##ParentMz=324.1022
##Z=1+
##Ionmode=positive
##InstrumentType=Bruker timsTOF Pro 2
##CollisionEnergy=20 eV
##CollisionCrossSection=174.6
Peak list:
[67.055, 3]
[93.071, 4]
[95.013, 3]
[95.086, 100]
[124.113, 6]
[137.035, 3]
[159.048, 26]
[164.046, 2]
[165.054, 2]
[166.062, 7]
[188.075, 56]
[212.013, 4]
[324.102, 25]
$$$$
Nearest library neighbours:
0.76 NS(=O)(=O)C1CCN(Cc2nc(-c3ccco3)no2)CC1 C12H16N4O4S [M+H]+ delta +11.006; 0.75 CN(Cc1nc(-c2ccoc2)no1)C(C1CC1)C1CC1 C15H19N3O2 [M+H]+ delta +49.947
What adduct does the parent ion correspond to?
[M+H]+
Monoisotopic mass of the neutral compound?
323.0940
Candidate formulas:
C22H13NO2 (+0.9 ppm), C14H17N3O4S (+2.9 ppm), C11H16ClF2N5O2 (-3.5 ppm), C10H17N3O9 (-4.8 ppm), C13H16F3NO5 (-9.7 ppm); 66 CHNOPSFCl formulas within 10 ppm
Molecular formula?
C14H17N3O4S
Annotated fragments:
212.013 C7H6N3O3S+, 188.075 C8H14NO2S+, 166.062 C7H8N3O2+, 159.048 C7H11O2S+, 95.086 C7H11+
Compound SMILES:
O=S(=O)(NCc1noc(-c2ccco2)n1)C1C2CCCCC21
Title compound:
N-{[5-(furan-2-yl)-1,2,4-oxadiazol-3-yl]methyl}bicyclo[4.1.0]heptane-7-sulfonamide
